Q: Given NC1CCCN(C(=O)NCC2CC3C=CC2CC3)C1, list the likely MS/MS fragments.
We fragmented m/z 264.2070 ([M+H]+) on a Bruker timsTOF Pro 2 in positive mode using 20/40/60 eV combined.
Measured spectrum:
[67.054, 3] [C5H7+]; [70.066, 3] [C4H8N+]; [77.039, 5] [C6H5+]; [79.055, 7] [C6H7+]; [82.065, 20] [C5H8N+]; [84.081, 83] [C5H10N+]; [93.070, 9] [C7H9+]; [99.092, 21] [C5H11N2+]; [100.076, 5] [C5H10NO+]; [101.108, 7] [C5H13N2+]; [121.101, 9] [C9H13+]; [127.087, 32] [C6H11N2O+]; [138.128, 21] [C9H16N+]; [164.107, 10] [C10H14NO+]; [247.181, 28] [C15H23N2O+]; [264.208, 100] [C15H26N3O+]
Collision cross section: 169.9
